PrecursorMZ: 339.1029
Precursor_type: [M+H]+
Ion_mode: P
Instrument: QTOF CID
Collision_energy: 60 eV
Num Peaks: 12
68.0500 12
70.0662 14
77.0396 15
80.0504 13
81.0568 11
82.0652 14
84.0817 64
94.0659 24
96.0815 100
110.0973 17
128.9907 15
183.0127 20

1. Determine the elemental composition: C15H16ClFN4O2
2. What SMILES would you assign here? NC1CCCCN(Cc2nc(-c3cccc(Cl)c3F)no2)C1=O
